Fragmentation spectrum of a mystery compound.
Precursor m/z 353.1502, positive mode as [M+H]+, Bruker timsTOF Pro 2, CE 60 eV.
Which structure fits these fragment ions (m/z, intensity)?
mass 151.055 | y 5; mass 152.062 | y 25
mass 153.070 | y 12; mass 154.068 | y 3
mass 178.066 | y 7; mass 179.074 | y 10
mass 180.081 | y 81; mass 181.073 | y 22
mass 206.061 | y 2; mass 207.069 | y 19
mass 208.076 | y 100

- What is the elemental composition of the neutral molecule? C20H20N2O4
- Elucidated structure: O=C(CC1OCCCO1)NC(c1cccnc1)c1cc2ccccc2o1
